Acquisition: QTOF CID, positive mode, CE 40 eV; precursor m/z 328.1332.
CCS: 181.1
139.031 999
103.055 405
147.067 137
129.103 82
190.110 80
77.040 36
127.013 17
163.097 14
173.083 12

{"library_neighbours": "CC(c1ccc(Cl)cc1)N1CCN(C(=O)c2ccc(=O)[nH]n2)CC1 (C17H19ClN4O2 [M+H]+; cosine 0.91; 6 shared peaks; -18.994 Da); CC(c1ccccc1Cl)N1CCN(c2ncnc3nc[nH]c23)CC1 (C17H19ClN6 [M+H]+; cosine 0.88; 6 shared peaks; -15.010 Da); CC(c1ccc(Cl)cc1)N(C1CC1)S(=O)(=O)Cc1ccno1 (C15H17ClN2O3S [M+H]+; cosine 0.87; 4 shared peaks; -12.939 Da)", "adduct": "[M+H]+", "candidate_formulas": "C17H18ClN5 (+2.6 ppm), C10H21N3O9 (-5.7 ppm), C15H22NO5P (+7.2 ppm), C11H23Cl2N5O2 (+9.3 ppm), C11H17N7O5 (-9.8 ppm); 50 CHNOPSFCl formulas within 10 ppm", "formula": "C17H18ClN5", "fragments": "190.110 C9H12N5+; 147.067 C7H7N4+; 139.031 C8H8Cl+; 103.055 C8H7+; 77.040 C6H5+", "groups": "tertiary amine; nitrile; benzene ring; piperazine; aryl chloride", "smiles": "C(C)(c1ccc(Cl)cc1)N1CCN(c2nccnc2C#N)CC1"}
